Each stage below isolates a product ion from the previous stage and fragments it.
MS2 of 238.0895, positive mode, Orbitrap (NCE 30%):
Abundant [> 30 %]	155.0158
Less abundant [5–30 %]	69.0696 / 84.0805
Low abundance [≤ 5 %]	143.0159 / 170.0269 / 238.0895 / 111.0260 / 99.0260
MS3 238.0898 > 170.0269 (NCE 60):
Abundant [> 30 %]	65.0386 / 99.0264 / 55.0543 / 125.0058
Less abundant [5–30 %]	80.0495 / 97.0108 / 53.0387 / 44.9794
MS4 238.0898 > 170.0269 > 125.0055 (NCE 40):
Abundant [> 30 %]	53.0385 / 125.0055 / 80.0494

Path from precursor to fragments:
C12H16NO2S+ -(C5H8)-> C7H8NO2S+ -(CH3NO)-> C6H5OS+
{"adduct": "[M+H]+", "formula": "C12H15NO2S", "name": "5-cyclopentyl-5,6-dihydro-4H-thieno[2,3-c]pyrrole-2-carboxylic acid", "smiles": "O=C(O)c1cc2c(s1)CN(C1CCCC1)C2"}
